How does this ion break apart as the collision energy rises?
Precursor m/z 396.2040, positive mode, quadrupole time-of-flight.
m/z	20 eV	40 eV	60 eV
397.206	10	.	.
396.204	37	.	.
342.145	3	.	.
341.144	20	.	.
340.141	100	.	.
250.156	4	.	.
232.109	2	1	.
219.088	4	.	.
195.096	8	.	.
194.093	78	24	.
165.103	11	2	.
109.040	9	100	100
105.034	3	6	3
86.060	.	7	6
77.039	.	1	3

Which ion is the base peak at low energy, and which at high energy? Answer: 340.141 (C17H18N5O3+) and 109.040 (C5H5N2O+), respectively.
Precursor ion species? [M+H]+. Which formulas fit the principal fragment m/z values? 340.141 C17H18N5O3+; 194.093 C9H12N3O2+; 165.103 C9H13N2O+; 109.040 C5H5N2O+. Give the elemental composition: C21H25N5O3. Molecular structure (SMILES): Cc1cc(C(=O)N2CCOCC2c2noc(-c3ccccc3)n2)nn1C(C)(C)C.
